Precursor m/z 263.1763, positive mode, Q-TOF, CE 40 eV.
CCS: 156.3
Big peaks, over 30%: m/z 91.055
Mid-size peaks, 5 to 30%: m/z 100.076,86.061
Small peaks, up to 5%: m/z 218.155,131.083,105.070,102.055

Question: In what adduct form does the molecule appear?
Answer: [M+H]+
Question: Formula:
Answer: C15H22N2O2
Question: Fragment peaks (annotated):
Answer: 105.070 C8H9+, 100.076 C5H10NO+, 91.055 C7H7+, 86.061 C4H8NO+
Question: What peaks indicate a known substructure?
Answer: 100.076 = methylene-morpholinium, 91.055 = benzyl/tropylium
Question: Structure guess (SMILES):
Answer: C(C(C)Cc1ccccc1)N1CCOC(C(N)=O)C1
